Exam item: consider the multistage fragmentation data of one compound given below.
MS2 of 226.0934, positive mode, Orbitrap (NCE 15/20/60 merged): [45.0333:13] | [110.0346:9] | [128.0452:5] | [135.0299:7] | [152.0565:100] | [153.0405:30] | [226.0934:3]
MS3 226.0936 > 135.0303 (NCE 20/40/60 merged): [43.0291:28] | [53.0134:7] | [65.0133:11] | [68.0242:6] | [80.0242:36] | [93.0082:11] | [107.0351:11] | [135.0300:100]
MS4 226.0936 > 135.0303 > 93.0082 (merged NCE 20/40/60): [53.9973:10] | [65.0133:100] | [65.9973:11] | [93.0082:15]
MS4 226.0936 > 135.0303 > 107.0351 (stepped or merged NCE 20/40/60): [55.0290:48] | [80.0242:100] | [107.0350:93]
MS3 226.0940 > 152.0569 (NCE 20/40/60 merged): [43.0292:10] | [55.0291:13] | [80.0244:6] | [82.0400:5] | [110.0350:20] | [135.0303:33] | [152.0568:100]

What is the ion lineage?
C8H12N5O3+ -(C3H9NO2)-> C5H3N4O+ -(CH2N2)-> C4HN2O+
C8H12N5O3+ -(C3H9NO2)-> C5H3N4O+ -(CO)-> C4H3N4+
C8H12N5O3+ -(C3H6O2)-> C5H6N5O+
Adduct	[M+H]+
Formula	C8H11N5O3
Class	Purines and purine derivatives
Smiles	Nc1nc(=O)c2ncn(COCCO)c2[nH]1
Name	acyclovir
Reported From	Epicoccum nigrum
